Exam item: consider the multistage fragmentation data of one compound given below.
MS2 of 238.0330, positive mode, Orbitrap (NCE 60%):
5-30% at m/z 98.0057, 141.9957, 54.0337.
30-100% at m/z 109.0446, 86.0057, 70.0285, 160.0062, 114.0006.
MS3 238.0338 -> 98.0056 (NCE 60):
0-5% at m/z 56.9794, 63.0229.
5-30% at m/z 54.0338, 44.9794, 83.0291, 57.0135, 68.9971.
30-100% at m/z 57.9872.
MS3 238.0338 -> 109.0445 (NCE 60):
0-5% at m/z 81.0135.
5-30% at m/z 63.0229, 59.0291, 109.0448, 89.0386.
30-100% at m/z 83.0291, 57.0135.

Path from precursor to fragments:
C11H9FNO2S+ -(C7H5FO2)-> C4H4NS+
C11H9FNO2S+ -(C4H3NO2S)-> C7H6F+
- Adduct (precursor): [M+H]+
- Identify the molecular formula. C11H8FNO2S
- Molecular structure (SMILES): O=C(O)c1cnc(Cc2ccccc2F)s1
- Name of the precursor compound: 2-[(2-fluorophenyl)methyl]-1,3-thiazole-5-carboxylic acid
